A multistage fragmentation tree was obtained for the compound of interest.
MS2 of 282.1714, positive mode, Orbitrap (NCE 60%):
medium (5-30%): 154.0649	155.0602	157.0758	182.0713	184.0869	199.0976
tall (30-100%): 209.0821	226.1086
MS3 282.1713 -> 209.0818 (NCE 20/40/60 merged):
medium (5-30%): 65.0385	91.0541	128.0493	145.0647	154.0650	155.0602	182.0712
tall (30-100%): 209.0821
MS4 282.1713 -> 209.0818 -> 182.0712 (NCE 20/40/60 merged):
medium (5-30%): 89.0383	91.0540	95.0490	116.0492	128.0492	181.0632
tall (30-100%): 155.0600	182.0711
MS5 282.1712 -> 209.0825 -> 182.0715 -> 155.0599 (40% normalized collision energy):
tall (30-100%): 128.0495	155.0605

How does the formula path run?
C16H20N5+ -(C4H11N)-> C12H9N4+ -(CHN)-> C11H8N3+ -(CHN)-> C10H7N2+
{"adduct": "[M+H]+", "formula": "C16H19N5", "class": "Organoheterocyclic compounds > Azoles > Pyrazoles", "smiles": "Cc1ccc(-c2nn(C(C)(C)C)c3ncnc(N)c23)cc1"}
